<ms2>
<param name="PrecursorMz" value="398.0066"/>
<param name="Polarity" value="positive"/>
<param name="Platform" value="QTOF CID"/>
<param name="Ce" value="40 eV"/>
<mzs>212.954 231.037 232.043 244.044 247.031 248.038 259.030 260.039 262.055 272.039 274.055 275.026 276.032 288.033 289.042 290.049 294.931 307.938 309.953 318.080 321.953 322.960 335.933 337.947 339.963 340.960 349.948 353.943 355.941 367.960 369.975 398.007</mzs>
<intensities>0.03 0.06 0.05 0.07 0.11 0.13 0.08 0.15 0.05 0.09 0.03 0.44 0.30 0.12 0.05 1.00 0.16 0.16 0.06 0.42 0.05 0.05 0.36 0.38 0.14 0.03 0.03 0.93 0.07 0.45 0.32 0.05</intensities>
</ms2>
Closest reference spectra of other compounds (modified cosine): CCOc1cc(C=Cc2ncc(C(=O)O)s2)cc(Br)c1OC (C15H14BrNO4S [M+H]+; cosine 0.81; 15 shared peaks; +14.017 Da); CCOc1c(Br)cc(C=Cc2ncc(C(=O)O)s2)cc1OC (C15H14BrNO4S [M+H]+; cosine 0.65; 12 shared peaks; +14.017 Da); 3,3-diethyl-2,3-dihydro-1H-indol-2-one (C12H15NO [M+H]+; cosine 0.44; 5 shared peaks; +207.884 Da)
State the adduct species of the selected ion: [M+H]+
What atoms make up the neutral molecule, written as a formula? C16H16BrNO4S
Candidate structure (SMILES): CCOc1c(Br)cc(C=Cc2ncc(C(=O)OC)s2)cc1OC
